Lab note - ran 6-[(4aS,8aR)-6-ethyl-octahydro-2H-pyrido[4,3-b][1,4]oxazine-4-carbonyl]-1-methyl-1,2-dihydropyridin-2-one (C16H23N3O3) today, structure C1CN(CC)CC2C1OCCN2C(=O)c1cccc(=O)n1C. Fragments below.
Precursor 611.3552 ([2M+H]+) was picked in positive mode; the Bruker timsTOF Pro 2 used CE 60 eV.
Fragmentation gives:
86.0599:2[C4H8NO+] 98.0602:2[C5H8NO+] 98.0973:2[C6H12N+] 110.0607:3[C6H8NO+] 110.0954:5[C7H12N+] 128.1070:2[C7H14NO+] 138.0893:3 197.1285:12[C10H17N2O2+] 217.1318:4[C13H17N2O+] 249.1224:3[C13H17N2O3+] 306.1820:100[C16H24N3O3+]
